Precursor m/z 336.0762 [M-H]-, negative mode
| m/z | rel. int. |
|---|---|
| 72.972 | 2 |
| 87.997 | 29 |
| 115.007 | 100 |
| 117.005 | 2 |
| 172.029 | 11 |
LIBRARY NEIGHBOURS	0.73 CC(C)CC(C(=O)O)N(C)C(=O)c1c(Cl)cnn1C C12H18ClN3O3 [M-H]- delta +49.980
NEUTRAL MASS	337.0829
CANDIDATE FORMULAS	C15H16ClN3O4 (+1.6 ppm), C10H17Cl2N7O2 (+4.1 ppm), C9H18ClF2N3O6 (-5.2 ppm), C12H16FNO9 (+7.6 ppm), C10H14ClF2N7O2 (-9.1 ppm); 84 CHNOPSFCl formulas within 10 ppm
FORMULA	C15H16ClN3O4
FRAGMENTS	172.029 C6H7ClN3O-, 115.007 C4H4ClN2-
SMILES	CN(Cc1ccc(OCC(=O)O)cc1)C(=O)c1c(Cl)cnn1C
INSTRUMENT	Bruker timsTOF Pro 2
COLLISION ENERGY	40 eV
CCS	179.2
